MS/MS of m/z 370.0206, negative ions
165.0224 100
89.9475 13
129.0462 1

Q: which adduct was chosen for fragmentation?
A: [M-H]-
Q: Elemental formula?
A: C13H14ClN5O2S2
Q: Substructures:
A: amide, imide, aniline nitrogen, urea, thioether, benzene ring, aryl chloride
Q: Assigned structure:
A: Cc1ccc(Nc2nnc(SCCC(=O)NC(N)=O)s2)cc1Cl
Q: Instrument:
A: Bruker timsTOF Pro 2
Q: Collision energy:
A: 60 eV
Q: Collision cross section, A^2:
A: 183.5
